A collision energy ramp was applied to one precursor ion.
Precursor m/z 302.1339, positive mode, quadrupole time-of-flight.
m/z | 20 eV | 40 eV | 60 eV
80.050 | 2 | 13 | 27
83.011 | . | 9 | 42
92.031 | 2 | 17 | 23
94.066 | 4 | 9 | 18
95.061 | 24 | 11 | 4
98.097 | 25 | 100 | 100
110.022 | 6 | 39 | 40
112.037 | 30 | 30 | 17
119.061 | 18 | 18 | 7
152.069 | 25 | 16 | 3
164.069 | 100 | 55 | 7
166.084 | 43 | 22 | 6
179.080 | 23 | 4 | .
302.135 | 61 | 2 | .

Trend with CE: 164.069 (C7H9F3N+) dominant early, 98.097 (C6H12N+) dominant late.
ADDUCT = [M+H]+
FORMULA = C11H14F3N7
SMILES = FC(F)(F)CN1CCC(CNc2ccc3nnnn3n2)C1
